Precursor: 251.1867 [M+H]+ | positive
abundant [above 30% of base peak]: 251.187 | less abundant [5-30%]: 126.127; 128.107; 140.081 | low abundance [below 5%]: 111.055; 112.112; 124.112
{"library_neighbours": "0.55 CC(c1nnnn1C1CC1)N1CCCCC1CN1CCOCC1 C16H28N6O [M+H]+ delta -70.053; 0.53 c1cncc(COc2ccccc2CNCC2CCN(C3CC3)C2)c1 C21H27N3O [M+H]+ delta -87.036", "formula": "C13H22N4O", "rdbe": "5", "smiles": "CCN1CCCC(CNC(=O)c2ccn(C)n2)C1", "instrument": "Orbitrap ID-X", "collision_energy": "NCE 20"}
